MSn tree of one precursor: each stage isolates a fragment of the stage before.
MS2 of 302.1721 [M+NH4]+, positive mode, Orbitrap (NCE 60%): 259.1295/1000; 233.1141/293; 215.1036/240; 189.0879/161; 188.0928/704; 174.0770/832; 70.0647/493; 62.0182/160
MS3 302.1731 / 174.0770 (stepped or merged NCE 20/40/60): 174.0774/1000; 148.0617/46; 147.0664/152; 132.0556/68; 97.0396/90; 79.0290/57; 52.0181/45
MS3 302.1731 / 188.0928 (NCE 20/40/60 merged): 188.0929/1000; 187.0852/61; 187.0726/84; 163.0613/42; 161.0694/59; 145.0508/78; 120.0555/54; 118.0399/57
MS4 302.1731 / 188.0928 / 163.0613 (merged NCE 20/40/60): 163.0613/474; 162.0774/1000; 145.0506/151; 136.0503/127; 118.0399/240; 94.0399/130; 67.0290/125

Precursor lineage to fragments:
C14H20N7O+, minus C6H12N2O gives C8H8N5+
Which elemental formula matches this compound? C14H16N6O
Give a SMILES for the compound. Cn1ncc2c(Nc3ccccc3)nc(NCCO)nc21
